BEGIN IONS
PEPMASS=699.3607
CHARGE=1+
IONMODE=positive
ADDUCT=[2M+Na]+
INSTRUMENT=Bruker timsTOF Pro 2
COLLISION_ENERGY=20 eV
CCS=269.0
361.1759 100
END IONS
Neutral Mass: 338.1855
Formula: C18H22N6O
Fragments: 361.1759 C18H22N6NaO+
